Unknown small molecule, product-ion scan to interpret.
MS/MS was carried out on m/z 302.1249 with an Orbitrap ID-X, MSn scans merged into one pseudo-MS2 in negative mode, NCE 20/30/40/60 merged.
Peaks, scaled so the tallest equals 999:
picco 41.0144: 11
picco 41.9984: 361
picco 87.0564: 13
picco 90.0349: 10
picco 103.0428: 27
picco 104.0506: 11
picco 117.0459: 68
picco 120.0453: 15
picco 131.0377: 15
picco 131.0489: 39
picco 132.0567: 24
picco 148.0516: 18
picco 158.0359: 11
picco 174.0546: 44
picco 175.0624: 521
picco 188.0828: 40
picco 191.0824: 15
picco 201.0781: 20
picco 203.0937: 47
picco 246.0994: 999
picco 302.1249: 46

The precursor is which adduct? [M-H]-
Neutral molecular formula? C14H17N5O3
Deduced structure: CCC(=O)NC(C)C(=O)Nc1cccc(-c2n[nH]c(=O)[nH]2)c1
Which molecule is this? N-[3-(5-oxo-4,5-dihydro-1H-1,2,4-triazol-3-yl)phenyl]-2-propanamidopropanamide
